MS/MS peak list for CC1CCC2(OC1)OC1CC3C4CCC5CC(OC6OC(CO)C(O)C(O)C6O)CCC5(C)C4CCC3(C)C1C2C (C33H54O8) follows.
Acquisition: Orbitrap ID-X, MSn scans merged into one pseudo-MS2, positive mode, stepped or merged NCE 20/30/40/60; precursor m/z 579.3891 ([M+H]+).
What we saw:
strong (>30%): 255.211 [C19H27+]
medium (5-30%): 91.054 [C7H7+] 105.070 [C8H9+] 145.101 [C11H13+] 147.117 [C11H15+] 159.117 [C12H15+] 273.221 [C19H29O+] 579.388 [C33H55O8+]
